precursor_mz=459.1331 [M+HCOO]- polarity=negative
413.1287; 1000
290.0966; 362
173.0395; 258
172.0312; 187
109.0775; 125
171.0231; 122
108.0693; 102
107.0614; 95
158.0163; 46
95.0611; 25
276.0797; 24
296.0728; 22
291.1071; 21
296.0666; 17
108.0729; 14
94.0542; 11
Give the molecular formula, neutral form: C20H22N4O4S
Annotated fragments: 413.1287 C20H21N4O4S-, 290.0966 C14H16N3O2S-, 172.0312 C6H8N2O2S-, 171.0231 C6H7N2O2S-, 109.0775 C6H9N2-
Neutral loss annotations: CH2O2 (formic acid from the adduct) to 413.1287
Any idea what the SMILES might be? Cc1nn(CC(=O)NCc2ccco2)c(C)c1S(=O)(=O)N1CCc2ccccc21
Which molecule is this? 2-[4-(2,3-dihydro-1H-indole-1-sulfonyl)-3,5-dimethyl-1H-pyrazol-1-yl]-N-[(furan-2-yl)methyl]acetamide
Instrument: Bruker timsTOF Pro 2
Which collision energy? stepped 20/40/60 eV
Collision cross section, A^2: 201.4
